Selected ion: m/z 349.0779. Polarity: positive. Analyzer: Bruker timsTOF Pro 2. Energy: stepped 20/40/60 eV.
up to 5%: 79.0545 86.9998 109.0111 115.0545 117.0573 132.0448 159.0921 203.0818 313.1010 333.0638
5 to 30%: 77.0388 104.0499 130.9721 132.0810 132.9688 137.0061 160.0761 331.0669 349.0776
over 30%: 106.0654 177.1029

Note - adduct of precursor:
[M+H]+
Give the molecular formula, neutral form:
C17H17ClN2O2S
Functional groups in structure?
amide, lactam, benzene ring, thiophene, aryl chloride
Annotation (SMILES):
O=C(CCc1ccc(Cl)s1)NC1CCN(c2ccccc2)C1=O
